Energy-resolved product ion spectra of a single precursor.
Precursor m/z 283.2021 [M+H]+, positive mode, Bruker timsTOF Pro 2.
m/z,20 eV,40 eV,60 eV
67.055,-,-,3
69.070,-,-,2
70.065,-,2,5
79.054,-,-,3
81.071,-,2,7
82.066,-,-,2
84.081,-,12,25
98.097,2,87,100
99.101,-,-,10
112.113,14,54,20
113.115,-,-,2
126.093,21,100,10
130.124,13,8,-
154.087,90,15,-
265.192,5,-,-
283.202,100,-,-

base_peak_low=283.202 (C15H27N2O3+); base_peak_high=98.097 (C6H12N+)
Assigned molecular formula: C15H26N2O3. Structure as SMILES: C1CCCC(CCO)N1C(=O)CN1CCCCCC1=O.
